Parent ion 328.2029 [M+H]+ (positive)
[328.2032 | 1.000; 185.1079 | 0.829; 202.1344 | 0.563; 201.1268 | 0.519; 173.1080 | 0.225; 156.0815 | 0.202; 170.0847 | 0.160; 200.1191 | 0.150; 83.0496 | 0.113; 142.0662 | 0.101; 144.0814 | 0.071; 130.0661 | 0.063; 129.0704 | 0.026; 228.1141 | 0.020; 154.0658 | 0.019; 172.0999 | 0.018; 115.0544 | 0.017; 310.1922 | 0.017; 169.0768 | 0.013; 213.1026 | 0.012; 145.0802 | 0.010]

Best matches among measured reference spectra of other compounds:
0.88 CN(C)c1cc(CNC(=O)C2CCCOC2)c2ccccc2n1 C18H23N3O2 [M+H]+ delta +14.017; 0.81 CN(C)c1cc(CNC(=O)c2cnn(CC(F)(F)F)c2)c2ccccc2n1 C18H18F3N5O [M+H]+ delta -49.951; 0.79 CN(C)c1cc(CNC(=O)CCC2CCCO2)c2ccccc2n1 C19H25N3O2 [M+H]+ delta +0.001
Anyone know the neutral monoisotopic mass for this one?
327.1947
Formula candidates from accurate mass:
C11H27ClFN7O (+2.0 ppm), C19H25N3O2 (+2.9 ppm), C14H25F4N3O (+6.9 ppm), C12H22FN9O (+7.6 ppm); 27 CHNOPSFCl formulas within 10 ppm
Formula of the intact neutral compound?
C19H25N3O2
For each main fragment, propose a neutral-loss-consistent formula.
202.1344 C12H16N3+, 185.1079 C12H13N2+, 173.1080 C11H13N2+
Top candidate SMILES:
CN(C)c1cc(CNC(=O)CC2CCOCC2)c2ccccc2n1
Instrument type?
Bruker timsTOF Pro 2
Which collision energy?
40 eV
Collision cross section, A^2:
179.2
